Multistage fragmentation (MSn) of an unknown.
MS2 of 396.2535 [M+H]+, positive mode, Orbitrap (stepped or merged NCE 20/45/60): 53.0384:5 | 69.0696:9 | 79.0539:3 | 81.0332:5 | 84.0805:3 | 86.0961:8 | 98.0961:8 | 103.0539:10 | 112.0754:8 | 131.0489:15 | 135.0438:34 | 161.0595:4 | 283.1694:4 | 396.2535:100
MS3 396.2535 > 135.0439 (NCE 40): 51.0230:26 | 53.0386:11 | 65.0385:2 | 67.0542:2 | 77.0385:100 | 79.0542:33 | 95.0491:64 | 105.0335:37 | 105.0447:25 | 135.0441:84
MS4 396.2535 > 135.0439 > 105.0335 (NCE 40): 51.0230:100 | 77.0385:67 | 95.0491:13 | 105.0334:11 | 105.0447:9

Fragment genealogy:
C25H34NO3+ -(C17H27NO)-> C8H7O2+ -(CH2O)-> C7H5O+
{"formula": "C25H33NO3", "class": "Organoheterocyclic compounds / Benzodioxoles", "np_class": "Alkaloids > Lysine alkaloids > Piperidine alkaloids", "name": "Piperchabamide c", "smiles": "O=C(C=CC=CCCCCCCC=Cc1ccc2c(c1)OCO2)N1CCCCC1"}
